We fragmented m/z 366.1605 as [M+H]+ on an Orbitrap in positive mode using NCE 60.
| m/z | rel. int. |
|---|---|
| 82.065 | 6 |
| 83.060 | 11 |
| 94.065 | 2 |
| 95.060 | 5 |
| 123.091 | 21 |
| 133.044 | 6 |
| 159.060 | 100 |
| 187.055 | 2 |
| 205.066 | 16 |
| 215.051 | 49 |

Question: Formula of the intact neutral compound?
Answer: C21H20FN3O2
Question: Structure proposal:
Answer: Cc1nccn1CC1CN(C(=O)c2cccc(Oc3ccc(F)cc3)c2)C1
